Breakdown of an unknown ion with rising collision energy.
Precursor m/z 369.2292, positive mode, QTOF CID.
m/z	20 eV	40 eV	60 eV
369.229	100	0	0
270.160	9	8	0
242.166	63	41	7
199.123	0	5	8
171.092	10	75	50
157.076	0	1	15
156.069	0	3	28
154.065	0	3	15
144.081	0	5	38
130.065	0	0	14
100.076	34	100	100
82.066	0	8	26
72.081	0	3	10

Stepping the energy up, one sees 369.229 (C21H29N4O2+) lose its lead to 100.076 (C5H10NO+).
Q: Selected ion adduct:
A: [M+H]+
Q: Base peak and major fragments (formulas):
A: 242.166 C15H20N3+, 171.092 C11H11N2+, 157.076 C10H9N2+, 156.069 C10H8N2+, 154.065 C11H8N+, 144.081 C10H10N+, 130.065 C9H8N+, 100.076 C5H10NO+
Q: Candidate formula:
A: C21H28N4O2
Q: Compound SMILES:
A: CC1OCCNC1C(=O)N1Cc2cnn(-c3ccccc3)c2CC(C)(C)C1
Q: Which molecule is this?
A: (2R,3S)-3-{7,7-dimethyl-1-phenyl-1H,4H,5H,6H,7H,8H-pyrazolo[4,3-c]azepine-5-carbonyl}-2-methylmorpholine
